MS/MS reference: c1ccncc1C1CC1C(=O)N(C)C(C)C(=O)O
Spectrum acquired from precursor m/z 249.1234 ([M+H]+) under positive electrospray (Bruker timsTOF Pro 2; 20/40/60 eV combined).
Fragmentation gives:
large (over 30%): 118.066 [C8H8N+], 146.061 [C9H8NO+], 164.071 | medium (5 to 30%): 91.055 [C7H7+], 117.058 [C8H7N+], 120.082 [C8H10N+], 249.124 [C13H17N2O3+] | small (up to 5%): 93.058 [C6H7N+], 104.072 [C4H10NO2+], 128.050 [C9H6N+], 177.103 [C10H13N2O+]
